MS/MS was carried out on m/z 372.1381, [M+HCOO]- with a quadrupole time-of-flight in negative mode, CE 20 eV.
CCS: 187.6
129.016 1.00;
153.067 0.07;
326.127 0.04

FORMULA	C15H19F2N3O3
FRAGMENTS	153.067 C7H9N2O2-, 129.016 C6H3F2O-
SMILES	O=C(NCCOc1ccc(F)c(F)c1)NC1CCCCNC1=O
NAME	3-[2-(3,4-difluorophenoxy)ethyl]-1-(2-oxoazepan-3-yl)urea
